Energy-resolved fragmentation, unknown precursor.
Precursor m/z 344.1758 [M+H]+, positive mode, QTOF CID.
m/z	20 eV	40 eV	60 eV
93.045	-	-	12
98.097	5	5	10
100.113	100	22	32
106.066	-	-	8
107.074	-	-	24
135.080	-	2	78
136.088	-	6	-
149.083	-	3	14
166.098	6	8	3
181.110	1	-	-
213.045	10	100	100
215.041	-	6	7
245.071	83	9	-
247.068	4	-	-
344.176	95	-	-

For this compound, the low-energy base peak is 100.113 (C6H14N+) and the high-energy base peak is 213.045 (C7H9N4O2S+).
1. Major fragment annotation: 245.071 C8H13N4O3S+; 213.045 C7H9N4O2S+; 149.083 C7H9N4+; 100.113 C6H14N+; 98.097 C6H12N+; 93.045 C5H5N2+
2. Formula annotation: C14H25N5O3S
3. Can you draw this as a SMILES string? COCc1nc2n(n1)CCCC2NS(=O)(=O)N1CCCCCC1
